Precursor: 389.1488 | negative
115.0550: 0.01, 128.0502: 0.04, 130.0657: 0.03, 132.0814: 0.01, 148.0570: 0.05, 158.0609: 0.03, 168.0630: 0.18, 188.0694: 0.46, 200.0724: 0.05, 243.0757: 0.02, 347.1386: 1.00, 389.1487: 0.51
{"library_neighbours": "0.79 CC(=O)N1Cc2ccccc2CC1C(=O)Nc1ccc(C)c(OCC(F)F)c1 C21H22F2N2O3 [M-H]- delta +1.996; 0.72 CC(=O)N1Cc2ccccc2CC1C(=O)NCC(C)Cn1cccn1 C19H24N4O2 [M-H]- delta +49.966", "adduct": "[M-H]-", "formula": "C21H21F3N2O2", "smiles": "CC(=O)N1Cc2ccccc2CC1C(=O)Nc1cccc(CCC(F)(F)F)c1", "instrument": "Bruker timsTOF Pro 2", "collision_energy": "20/40/60 eV combined", "ccs": "196.3"}
